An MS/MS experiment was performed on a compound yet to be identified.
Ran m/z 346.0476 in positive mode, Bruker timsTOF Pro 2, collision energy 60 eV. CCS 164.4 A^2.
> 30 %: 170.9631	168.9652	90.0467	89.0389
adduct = [M+H]+
formula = C14H20BrNO2S
smiles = CCCN(Cc1ccccc1Br)C1CCS(=O)(=O)C1
